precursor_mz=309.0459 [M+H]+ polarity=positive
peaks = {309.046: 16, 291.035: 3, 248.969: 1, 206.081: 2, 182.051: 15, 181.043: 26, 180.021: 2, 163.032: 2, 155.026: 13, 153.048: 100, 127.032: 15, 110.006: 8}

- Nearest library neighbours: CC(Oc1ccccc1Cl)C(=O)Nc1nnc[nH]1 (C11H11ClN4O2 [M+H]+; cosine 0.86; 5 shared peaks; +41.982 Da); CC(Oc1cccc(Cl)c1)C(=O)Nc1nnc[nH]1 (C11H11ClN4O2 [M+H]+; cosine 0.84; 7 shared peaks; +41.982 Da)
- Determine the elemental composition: C14H13ClN2O2S
- What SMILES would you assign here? c1(C=NNC(=O)C(C)Oc2ccc(Cl)cc2)ccsc1
- Instrument: Orbitrap ID-X
- Collision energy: NCE 20
